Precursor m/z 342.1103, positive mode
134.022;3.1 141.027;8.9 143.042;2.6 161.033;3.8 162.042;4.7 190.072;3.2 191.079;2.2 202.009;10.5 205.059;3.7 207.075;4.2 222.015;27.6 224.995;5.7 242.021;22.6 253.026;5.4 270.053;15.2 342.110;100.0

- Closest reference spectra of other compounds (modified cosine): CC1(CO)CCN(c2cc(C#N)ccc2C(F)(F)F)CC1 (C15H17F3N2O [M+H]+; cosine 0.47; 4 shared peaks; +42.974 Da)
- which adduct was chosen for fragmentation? [M+H]+
- Formula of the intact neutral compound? C12H18F3N3O3S
- Putative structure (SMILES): CCNc1ncc(S(=O)(=O)NC(CC)CO)cc1C(F)(F)F
- Instrument: Bruker timsTOF Pro 2
- Collision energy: 20/40/60 eV combined
- CCS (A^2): 174.8
